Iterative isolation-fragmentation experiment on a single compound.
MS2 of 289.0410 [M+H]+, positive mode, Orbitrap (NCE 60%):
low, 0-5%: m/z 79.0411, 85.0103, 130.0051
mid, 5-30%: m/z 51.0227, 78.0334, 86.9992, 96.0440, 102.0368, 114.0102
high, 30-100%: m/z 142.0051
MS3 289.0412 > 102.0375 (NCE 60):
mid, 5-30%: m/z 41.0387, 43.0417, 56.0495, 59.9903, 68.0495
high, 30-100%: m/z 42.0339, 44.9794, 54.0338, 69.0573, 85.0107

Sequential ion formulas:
C11H14ClN2O3S+ -(C7H6ClNO3)-> C4H8NS+
formula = C11H13ClN2O3S
smiles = O=C(O)C1(NC(=O)c2cc(Cl)cn2C)CCSC1
